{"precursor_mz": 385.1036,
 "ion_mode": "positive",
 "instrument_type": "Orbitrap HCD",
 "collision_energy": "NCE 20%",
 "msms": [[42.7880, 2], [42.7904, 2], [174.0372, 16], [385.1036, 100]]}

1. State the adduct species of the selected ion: [M+H]+
2. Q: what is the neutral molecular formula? C20H20N2O2S2
3. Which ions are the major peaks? 174.0372 C10H8NS+
4. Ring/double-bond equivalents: 12
5. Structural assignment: O=S(=O)(NCc1cccnc1-c1cccs1)c1ccc2c(c1)CCCC2
